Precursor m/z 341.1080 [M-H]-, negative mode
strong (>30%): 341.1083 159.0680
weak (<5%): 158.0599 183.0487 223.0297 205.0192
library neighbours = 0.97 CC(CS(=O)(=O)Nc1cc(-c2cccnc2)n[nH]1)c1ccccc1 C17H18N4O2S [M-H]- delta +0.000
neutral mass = 342.1150
formula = C17H18N4O2S
rdbe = 11
smiles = CC(CS(=O)(=O)Nc1cc(-c2ccncc2)n[nH]1)c1ccccc1
instrument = Bruker timsTOF Pro 2
collision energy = stepped 20/40/60 eV
ccs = 182.7
